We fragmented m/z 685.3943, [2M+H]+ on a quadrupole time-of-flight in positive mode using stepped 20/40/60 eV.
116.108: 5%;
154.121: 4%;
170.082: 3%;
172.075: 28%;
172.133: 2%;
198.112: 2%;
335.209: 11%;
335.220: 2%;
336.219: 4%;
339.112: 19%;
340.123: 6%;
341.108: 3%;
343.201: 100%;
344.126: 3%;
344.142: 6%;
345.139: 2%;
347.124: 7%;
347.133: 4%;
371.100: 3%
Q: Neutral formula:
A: C20H26N2O3
Q: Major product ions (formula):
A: 343.201 C20H27N2O3+; 172.075 C11H10NO+; 154.121 C9H16NO+; 116.108 C6H14NO+
Q: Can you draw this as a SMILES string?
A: Cc1ccc2[nH]c(C(=O)N3CC(C)OC4(CCOCC4)C3)cc2c1C
